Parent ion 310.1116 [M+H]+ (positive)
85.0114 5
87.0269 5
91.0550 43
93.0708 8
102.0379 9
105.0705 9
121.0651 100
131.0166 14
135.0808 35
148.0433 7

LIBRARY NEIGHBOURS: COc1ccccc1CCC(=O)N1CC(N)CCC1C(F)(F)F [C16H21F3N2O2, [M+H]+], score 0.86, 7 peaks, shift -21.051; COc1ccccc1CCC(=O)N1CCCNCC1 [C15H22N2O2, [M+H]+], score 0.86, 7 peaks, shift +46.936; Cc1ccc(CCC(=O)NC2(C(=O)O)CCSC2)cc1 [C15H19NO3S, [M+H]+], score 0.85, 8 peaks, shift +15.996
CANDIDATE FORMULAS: C8H19N7O2S2 (+0.5 ppm), C17H21Cl2N (-2.5 ppm), C15H19NO4S (+2.7 ppm), C14H22Cl2FNO (-6.2 ppm), C7H18ClF2N5O4 (+9.0 ppm); 42 CHNOPSFCl formulas within 10 ppm
FORMULA: C15H19NO4S
FRAGMENTS: 135.0808 C9H11O+, 121.0651 C8H9O+, 91.0550 C7H7+
DIAGNOSTIC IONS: 91.0550 = benzyl/tropylium
GROUPS: carboxylic acid; amide; methoxy; thioether; benzene ring
SMILES: COc1ccccc1CCC(=O)NC1(C(=O)O)CCSC1
INSTRUMENT: Bruker timsTOF Pro 2
COLLISION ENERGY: 40 eV
CCS: 163.5
